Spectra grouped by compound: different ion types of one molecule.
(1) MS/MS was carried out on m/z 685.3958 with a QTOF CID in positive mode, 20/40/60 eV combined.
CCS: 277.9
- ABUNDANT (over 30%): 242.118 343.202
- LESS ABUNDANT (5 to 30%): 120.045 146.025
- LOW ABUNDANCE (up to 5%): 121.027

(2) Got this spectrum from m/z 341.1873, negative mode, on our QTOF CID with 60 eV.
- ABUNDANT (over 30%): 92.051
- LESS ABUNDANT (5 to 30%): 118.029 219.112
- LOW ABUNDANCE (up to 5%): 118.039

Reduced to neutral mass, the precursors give 342.1943 from 685.3958 as [2M+H]+; 342.1946 from 341.1873 as [M-H]-.
What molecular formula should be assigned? C20H26N2O3. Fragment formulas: from the [2M+H]+ precursor, 343.202 C20H27N2O3+, 242.118 C15H16NO2+, 146.025 C8H4NO2+, 120.045 C7H6NO+. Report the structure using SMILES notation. O=C(CC1=CCCCC1)Nc1ccc(C(=O)NC2CCOCC2)cc1. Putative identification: 4-[2-(cyclohex-1-en-1-yl)acetamido]-N-(oxan-4-yl)benzamide.
